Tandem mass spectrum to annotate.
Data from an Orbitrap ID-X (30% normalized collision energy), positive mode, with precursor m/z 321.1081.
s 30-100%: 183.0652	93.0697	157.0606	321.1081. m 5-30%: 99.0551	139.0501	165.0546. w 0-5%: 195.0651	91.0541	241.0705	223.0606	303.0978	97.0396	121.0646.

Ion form [M+H]+; neutral M computed as 321.1081 - 1.0073 = 320.1008.
We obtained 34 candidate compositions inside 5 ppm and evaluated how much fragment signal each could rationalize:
C15H16N2O6 0.0 ppm, 100%
C10H17ClN6O4 +2.6 ppm, 99%
C9H17N6O5P +3.2 ppm, 99%
C12H17FN2O7 -3.6 ppm, 99%
Highest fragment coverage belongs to C15H16N2O6, which deviates by 0.0 ppm and has RDBE 9.
What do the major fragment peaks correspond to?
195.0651 C10H11O4+, loss of C5H6N2O2
183.0652 C9H11O4+, loss of C6H6N2O2
165.0546 C9H9O3+, loss of C6H8N2O3
157.0606 C6H9N2O3+, loss of C9H8O3
139.0501 C6H7N2O2+, loss of C9H10O4
99.0551 C4H7N2O+, loss of C11H10O5
93.0697 C7H9+, loss of C8H8N2O6
Parts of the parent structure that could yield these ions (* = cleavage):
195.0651 *COC(=O)C1C2CC3OC(=O)C1C3C2
183.0652 *OC(=O)C1C2CC3OC(=O)C1C3C2
165.0546 *C(=O)C1C2CC3OC(=O)C1C3C2
157.0606 *OCC(=O)Nc1cc(C)on1
The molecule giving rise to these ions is Cc1cc(NC(=O)COC(=O)C2C3CC4OC(=O)C2C4C3)no1 (C15H16N2O6).
